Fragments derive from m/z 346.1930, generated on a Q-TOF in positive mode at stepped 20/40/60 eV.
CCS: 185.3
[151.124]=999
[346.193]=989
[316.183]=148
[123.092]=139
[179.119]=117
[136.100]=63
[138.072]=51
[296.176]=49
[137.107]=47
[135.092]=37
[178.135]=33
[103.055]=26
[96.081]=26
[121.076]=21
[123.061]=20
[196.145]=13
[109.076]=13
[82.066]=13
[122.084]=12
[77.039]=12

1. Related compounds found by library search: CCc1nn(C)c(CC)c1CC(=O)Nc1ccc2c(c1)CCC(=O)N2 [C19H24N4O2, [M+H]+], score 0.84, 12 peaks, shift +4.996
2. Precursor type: [M+H]+
3. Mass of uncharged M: 345.1853
4. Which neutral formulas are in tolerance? C19H24FN3O2 (+1.4 ppm), C16H25F2N3O3 (-2.0 ppm), C19H27N3OS (-5.1 ppm); 39 CHNOPSFCl formulas within 10 ppm
5. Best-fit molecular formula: C19H24FN3O2
6. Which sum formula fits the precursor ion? C19H25FN3O2+
7. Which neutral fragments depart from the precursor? CH2O (formaldehyde) to 316.183
8. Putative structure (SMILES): CCc1nn(C)c(CC)c1CC(=O)NC1(c2ccccc2F)COC1
